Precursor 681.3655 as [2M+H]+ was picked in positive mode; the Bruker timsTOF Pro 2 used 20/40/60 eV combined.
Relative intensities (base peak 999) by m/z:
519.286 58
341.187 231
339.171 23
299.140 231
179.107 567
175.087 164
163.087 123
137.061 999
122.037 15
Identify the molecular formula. C20H24N2O3. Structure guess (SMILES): C1Cc2ccc(NCc3ccc(OC(C)C)c(OC)c3)cc2C(=O)N1.
